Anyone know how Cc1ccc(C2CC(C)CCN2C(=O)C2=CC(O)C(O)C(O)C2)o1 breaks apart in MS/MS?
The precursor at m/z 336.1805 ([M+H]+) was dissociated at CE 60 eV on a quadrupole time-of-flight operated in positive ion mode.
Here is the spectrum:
MID-SIZE PEAKS (5 to 30%): 79.0545 [C6H7+]; 130.0784 [C10H10+]; 163.1124 [C11H15O+]; 145.1021 [C11H13+]; 117.0704 [C9H9+]; 119.0864 [C9H11+]; 115.0550 [C9H7+]; 133.0653 [C9H9O+]; 93.0703 [C7H9+]; 129.0701 [C10H9+]; 93.0345 [C6H5O+]. BIG PEAKS (over 30%): 95.0498 [C6H7O+]; 83.0497 [C5H7O+]; 98.0970 [C6H12N+]; 91.0549 [C7H7+]; 105.0707 [C8H9+]; 121.0655 [C8H9O+]; 134.0735 [C9H10O+]; 77.0399 [C6H5+]; 111.0448 [C6H7O2+].
